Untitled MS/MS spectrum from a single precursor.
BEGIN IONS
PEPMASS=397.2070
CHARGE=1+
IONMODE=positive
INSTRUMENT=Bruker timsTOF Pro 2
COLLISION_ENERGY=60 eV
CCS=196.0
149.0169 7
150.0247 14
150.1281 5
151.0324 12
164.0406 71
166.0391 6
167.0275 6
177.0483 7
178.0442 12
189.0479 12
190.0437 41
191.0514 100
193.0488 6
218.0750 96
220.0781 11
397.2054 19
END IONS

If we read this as [M+H]+, the neutral should be 397.2070 - 1.0073 = 396.1997 Da.
Taking C22H28N4OS from the 81 candidates at 10 ppm (+3.4 ppm error, RDBE 11).
Explained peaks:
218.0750 C11H12N3S+, loss of C11H17NO
190.0437 C9H8N3S+, loss of C13H21NO
189.0479 C10H9N2S+, loss of C12H20N2O
178.0442 C8H8N3S+, loss of C14H21NO
177.0483 C9H9N2S+, loss of C13H20N2O
151.0324 C7H7N2S+, loss of C15H22N2O
150.1281 C10H16N+, loss of C12H13N3OS
150.0247 C7H6N2S+, loss of C15H23N2O
149.0169 C7H5N2S+, loss of C15H24N2O
Bond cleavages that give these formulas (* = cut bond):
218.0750 *C1CCCN1c1ncnc2sc(C)cc12
190.0437 *CCN(*)c1ncnc2sc(C)cc12
178.0442 *CN(*)c1ncnc2sc(C)cc12
151.0324 *c1ncnc2sc(C)cc12
Identified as C1CCC(C(=O)N2CC3C4CCC(C4)C3(C)C2)N1c1ncnc2sc(C)cc12 (molecular formula C22H28N4OS).
A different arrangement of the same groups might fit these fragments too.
